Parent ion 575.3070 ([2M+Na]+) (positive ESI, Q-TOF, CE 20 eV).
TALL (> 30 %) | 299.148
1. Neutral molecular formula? C14H20N4O2
2. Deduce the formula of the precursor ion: C28H40N8NaO4+
